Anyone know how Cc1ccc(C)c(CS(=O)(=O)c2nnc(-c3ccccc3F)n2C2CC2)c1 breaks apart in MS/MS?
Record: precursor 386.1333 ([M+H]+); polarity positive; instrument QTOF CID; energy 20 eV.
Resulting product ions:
119.086 / 32 C9H11+, 162.072 / 13, 176.062 / 5 C9H7FN3+, 204.094 / 3 C11H11FN3+, 280.125 / 2, 322.172 / 100, 386.134 / 15 C20H21FN3O2S+
